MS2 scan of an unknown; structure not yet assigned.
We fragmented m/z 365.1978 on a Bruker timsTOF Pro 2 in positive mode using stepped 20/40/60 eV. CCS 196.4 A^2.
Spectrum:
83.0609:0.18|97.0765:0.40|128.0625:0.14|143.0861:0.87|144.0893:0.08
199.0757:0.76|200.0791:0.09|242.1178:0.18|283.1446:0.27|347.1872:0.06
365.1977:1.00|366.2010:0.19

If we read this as [M+H]+, the neutral should be 365.1978 - 1.0073 = 364.1905 Da.
50 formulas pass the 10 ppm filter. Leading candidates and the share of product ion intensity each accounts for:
C14H24N10S -0.2 ppm, 87%
C12H26FN8O2P +1.3 ppm, 91%
C21H24N4O2 +1.6 ppm, 91%
C14H21FN10O +5.9 ppm, 91%
Parsimony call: C21H24N4O2 (+1.6 ppm, RDBE 12) beats C14H21FN10O, which covers the fragments equally but needs more heteroatom kinds.
Fragment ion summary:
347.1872 C21H23N4O+, loss of water (H2O)
283.1446 C17H19N2O2+, loss of C4H6N2
242.1178 C15H16NO2+, loss of C6H9N3
199.0757 C13H11O2+, loss of C8H14N4
143.0861 C11H11+, loss of C10H14N4O2
128.0625 C10H8+, loss of C11H17N4O2
97.0765 C5H9N2+, loss of C16H16N2O2
83.0609 C4H7N2+, loss of C17H18N2O2
The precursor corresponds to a C21H24N4O2 species with structure CCc1ccc(-c2ccc(C(=O)N3CCNCC3c3nccn3C)o2)cc1.
